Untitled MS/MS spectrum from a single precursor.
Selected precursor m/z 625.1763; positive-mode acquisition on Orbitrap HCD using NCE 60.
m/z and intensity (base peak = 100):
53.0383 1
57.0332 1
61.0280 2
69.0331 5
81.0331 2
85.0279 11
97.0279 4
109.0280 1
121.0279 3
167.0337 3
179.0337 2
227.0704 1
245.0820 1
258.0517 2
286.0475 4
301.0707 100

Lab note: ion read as [M+H]+, so M = 625.1763 - 1.0073 = 624.1690 Da.
Against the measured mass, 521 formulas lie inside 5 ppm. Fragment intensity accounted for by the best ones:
C30H29FN4O8S 0.0 ppm, 100%
C28H32O16 0.0 ppm, 99%
C26H25F5N8O3S 0.0 ppm, 100%
Equal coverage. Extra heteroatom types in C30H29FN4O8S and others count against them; C28H32O16 stands (0.0 ppm, RDBE 13).
Assign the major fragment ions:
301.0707 C16H13O6+, loss of C12H20O10
121.0279 C7H5O2+, loss of C21H28O14
97.0279 C5H5O2+, loss of C23H28O14
85.0279 C4H5O2+, loss of C24H28O14
69.0331 C4H5O+, loss of C24H28O15
Which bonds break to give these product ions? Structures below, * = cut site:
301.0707 *Oc1ccc(-c2oc3cc(OC)cc(O)c3c(=O)c2O*)cc1
Anyone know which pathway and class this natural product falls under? Shikimates and Phenylpropanoids; Flavonoids; Flavonols
Conclusion: Complanatuside, C28H32O16, COc1cc(O)c2c(=O)c(OC3OC(CO)C(O)C(O)C3O)c(-c3ccc(OC4OC(CO)C(O)C(O)C4O)cc3)oc2c1.
